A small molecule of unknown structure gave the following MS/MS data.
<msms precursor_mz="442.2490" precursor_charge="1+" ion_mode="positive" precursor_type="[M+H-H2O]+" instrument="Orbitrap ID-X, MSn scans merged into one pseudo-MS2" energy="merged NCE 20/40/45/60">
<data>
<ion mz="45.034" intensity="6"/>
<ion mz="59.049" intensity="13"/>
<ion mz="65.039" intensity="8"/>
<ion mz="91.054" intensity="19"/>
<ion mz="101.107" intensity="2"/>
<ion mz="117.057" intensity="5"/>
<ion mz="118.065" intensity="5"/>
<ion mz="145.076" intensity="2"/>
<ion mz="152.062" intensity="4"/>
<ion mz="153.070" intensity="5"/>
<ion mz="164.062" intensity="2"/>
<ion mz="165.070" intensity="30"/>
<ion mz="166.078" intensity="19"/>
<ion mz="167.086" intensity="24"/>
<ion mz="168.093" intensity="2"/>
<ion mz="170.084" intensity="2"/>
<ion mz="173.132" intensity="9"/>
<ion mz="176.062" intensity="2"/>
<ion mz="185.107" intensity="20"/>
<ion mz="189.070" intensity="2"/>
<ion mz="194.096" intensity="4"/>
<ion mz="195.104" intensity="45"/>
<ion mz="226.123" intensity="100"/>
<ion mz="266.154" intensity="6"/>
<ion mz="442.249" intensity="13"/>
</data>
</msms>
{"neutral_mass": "459.2522", "formula": "C28H33N3O3", "groups": "amide; methoxy; primary amine; benzene ring; pyridine", "smiles": "COCc1ccc(-c2ccc(N(CC(N)C(C)OC)C(=O)C3CC3c3ccccn3)cc2)cc1"}
